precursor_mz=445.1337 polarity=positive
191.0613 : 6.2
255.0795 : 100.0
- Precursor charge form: [M+H]+
- Which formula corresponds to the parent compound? C21H21FN4O4S
- Which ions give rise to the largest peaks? 255.0795 C11H15N2O3S+, 191.0613 C10H8FN2O+
- Structure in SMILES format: CN(C)S(=O)(=O)c1ccc(C(=O)NCCOc2ccc(-c3ccc(F)cc3)nn2)cc1
- Instrument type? Orbitrap ID-X
- CE: 20% (normalized)
